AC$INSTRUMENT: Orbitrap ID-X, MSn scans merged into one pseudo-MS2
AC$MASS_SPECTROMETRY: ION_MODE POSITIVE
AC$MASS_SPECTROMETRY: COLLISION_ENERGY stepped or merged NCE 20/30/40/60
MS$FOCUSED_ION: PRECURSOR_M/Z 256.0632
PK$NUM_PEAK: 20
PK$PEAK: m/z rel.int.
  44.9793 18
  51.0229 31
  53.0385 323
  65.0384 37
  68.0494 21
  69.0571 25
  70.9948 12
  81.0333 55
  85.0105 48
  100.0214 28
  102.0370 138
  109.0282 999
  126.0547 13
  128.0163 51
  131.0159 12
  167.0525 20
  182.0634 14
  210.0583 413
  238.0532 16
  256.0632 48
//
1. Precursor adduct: [M+H]+
2. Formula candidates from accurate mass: C6H14ClN5O2S (+1.0 ppm), C8H11F2NO6 (+1.9 ppm), C11H13NO4S (-2.4 ppm); 8 CHNOPSFCl formulas within 5 ppm
3. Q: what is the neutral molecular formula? C11H13NO4S
4. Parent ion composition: C11H14NO4S+
5. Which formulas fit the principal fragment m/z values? 210.0583 C10H12NO2S+; 109.0282 C6H5O2+; 102.0370 C4H8NS+; 81.0333 C5H5O+; 53.0385 C4H5+
6. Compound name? 3-(3-Methylfuran-2-carboxamido)tetrahydrothiophene-3-carboxylic acid
7. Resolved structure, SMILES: Cc1ccoc1C(=O)NC1(C(=O)O)CCSC1
